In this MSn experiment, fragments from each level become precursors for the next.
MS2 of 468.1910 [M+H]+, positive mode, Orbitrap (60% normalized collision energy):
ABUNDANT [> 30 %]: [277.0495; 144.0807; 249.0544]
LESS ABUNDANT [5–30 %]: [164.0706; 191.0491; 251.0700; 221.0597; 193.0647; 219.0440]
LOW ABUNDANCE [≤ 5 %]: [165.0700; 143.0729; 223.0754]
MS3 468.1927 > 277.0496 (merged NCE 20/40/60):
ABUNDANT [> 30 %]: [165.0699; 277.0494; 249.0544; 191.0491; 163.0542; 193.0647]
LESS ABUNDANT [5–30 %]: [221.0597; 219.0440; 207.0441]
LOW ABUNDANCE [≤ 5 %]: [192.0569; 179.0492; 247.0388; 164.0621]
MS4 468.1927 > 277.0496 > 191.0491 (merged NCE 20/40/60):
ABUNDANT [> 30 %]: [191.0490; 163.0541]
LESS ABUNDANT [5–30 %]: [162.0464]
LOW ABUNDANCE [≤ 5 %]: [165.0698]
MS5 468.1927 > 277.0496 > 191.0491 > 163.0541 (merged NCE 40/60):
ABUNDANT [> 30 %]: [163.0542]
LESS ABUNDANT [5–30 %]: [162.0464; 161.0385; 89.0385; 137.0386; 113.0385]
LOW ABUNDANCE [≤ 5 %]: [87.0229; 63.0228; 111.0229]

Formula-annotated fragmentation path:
C28H26N3O4+ -(C11H17N3)-> C17H9O4+
Q: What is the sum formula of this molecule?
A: C28H25N3O4
Q: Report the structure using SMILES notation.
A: CN1C(=O)c2ccccc2C(C(=O)NCCc2c[nH]c3ccccc23)C1c1ccc2c(c1)OCO2
